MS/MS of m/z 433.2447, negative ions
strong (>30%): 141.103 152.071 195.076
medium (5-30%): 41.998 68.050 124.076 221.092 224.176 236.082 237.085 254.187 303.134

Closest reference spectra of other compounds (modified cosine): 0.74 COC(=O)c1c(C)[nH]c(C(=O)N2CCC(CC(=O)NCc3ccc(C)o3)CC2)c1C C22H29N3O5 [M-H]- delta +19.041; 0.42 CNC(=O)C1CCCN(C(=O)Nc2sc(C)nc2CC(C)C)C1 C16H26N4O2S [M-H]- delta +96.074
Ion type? [M-H]-
Elemental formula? C22H34N4O5
Annotated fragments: 195.076 C9H11N2O3-, 152.071 C8H10NO2-, 141.103 C7H13N2O-
What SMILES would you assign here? COC(=O)c1c(C)[nH]c(C(=O)N2CCC(CC(=O)NCCN3CCOCC3)CC2)c1C
Which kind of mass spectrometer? Orbitrap ID-X
CE: NCE 60%
